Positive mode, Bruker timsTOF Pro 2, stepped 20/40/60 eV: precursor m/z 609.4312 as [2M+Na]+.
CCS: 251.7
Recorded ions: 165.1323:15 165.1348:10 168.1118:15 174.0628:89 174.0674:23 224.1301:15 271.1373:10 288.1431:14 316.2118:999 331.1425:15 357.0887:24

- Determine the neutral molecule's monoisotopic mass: 293.2216
- Deduce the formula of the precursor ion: C30H54N10NaO2+
- Write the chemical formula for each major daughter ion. 316.2118 C15H27N5NaO+; 174.0628 C7H9N3NaO+
- m/z 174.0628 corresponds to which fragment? C7H9N3NaO+
- What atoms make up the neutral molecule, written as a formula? C15H27N5O
- Equivalents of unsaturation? 5
- Which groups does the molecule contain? secondary amine, urea, piperazine, pyrazole
- Output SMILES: CCc1cc(NC(=O)N2CC(C)(C)NC(C)(C)C2)n(C)n1
